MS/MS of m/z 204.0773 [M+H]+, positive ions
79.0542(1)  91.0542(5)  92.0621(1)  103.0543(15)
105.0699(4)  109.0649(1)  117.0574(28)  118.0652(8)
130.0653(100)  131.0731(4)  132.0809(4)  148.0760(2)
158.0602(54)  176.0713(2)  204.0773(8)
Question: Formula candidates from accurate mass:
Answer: C5H12F3N3S (-1.9 ppm), C10H9N3O2 (+2.7 ppm), C7H10FN3O3 (-2.9 ppm)
Question: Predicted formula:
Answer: C10H9N3O2
Question: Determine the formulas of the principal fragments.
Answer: 91.0542 C7H7+
Question: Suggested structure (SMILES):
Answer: Cc1ccc(-n2cc(C(=O)O)nn2)cc1
Question: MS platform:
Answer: Orbitrap ID-X
Question: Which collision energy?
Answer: NCE 30
